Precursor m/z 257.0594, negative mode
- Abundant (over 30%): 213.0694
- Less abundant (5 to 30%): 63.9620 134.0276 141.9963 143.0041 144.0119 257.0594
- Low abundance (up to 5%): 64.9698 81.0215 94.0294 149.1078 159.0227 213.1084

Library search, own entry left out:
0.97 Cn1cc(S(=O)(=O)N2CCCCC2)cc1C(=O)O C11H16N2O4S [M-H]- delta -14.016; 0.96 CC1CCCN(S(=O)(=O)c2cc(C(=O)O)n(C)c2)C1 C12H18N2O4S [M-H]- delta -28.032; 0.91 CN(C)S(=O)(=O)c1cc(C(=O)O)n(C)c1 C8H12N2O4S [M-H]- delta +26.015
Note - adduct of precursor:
[M-H]-
Formulas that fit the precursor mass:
C8H16F2N2OS2 (-2.1 ppm), C10H14N2O4S (-2.9 ppm), C12H15ClO4 (+3.1 ppm); 18 CHNOPSFCl formulas within 5 ppm
Which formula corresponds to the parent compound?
C10H14N2O4S
From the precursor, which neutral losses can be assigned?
CO2 (carbon dioxide) to 213.0694
Structure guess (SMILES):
Cn1cc(S(=O)(=O)N2CCCC2)cc1C(=O)O
Instrument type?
Orbitrap ID-X
Which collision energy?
NCE 30%
